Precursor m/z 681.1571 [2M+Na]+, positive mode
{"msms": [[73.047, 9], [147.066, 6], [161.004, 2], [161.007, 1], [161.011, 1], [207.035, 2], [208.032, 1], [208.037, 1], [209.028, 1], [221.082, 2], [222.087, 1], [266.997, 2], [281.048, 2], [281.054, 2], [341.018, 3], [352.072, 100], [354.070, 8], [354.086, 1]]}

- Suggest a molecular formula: C16H15N3O3S
- Which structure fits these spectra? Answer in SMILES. c12ccccc1sc(C(=O)N1CC(O)CC1c1nc(C)no1)c2
- Instrument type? Bruker timsTOF Pro 2
- Energy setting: 60 eV
- CCS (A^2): 242.3
